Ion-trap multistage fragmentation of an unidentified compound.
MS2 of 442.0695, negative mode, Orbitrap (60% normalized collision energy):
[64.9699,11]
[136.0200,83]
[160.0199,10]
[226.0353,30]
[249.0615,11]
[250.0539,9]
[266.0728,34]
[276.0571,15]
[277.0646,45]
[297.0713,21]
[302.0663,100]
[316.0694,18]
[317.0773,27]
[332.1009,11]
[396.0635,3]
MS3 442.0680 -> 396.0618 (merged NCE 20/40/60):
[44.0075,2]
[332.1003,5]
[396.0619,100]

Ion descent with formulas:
C18H15F3N3O5S- -(CH2O2)-> C17H13F3N3O3S-
What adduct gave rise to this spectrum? [M+HCOO]-
Elemental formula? C17H14F3N3O3S
Can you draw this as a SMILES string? COc1ccc(-c2cc(C(F)F)nn2-c2ccc(S(N)(=O)=O)cc2)cc1F
Substance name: Deracoxib
